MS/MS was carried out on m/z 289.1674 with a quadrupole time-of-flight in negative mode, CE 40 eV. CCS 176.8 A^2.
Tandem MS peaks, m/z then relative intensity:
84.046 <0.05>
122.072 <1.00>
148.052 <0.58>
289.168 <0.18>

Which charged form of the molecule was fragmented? [M-H]-
What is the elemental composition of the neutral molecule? C15H22N4O2
Deduced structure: CC(C)C(C(=O)Nc1cc(C2CC2)n[nH]1)N1CCCC1=O
Which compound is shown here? N-(3-cyclopropyl-1H-pyrazol-5-yl)-3-methyl-2-(2-oxopyrrolidin-1-yl)butanamide
